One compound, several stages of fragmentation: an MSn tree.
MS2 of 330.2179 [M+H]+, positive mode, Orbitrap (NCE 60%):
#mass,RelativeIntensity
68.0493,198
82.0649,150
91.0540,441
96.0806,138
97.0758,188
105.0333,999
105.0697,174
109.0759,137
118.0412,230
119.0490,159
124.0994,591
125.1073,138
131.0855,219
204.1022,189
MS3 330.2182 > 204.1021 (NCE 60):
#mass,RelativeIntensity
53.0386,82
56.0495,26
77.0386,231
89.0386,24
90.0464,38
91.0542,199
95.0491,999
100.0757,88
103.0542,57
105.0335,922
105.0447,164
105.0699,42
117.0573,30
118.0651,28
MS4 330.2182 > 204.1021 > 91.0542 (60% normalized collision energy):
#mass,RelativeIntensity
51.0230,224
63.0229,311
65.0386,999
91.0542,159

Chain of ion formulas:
C19H28N3O2+ -(C7H14N2)-> C12H14NO2+ -(C5H7NO2)-> C7H7+
Q: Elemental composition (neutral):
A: C19H27N3O2
Q: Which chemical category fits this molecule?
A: Benzene and substituted derivatives / Benzoic acids and derivatives
Q: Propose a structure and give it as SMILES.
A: C1CN(C(=O)c2ccc(CN3CCOCC3)cc2)CCN1C1CC1
Q: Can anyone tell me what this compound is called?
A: Bavisant
